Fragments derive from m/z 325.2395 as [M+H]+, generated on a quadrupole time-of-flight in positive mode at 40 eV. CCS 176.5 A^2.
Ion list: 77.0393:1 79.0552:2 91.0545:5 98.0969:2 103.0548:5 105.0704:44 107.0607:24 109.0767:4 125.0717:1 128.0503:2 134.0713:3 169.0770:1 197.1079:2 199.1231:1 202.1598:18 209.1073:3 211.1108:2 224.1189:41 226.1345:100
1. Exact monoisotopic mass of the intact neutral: 324.2314
2. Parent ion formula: C20H29N4+
3. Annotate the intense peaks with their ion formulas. 226.1345 C14H16N3+; 224.1189 C14H14N3+; 202.1598 C14H20N+; 107.0607 C6H7N2+; 105.0704 C8H9+
4. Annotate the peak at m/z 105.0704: C8H9+
5. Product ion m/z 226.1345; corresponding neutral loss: C6H13N
6. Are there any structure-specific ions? 91.0545 = benzyl/tropylium
7. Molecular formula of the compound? C20H28N4
8. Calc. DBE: 9
9. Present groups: tertiary amine; aniline nitrogen; benzene ring; pyrimidine
10. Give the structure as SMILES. Cc1cc(C)nc(NCc2ccccc2CN2CCCCCC2)n1
11. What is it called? N-({2-[(azepan-1-yl)methyl]phenyl}methyl)-4,6-dimethylpyrimidin-2-amine
